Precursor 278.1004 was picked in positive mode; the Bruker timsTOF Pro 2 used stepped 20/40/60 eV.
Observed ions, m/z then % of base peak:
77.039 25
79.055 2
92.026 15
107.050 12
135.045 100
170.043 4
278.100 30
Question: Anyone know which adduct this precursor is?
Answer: [M+H]+
Question: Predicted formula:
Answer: C12H14F3NO3
Question: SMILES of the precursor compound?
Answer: COc1ccc(C(=O)N(C)CC(O)C(F)(F)F)cc1
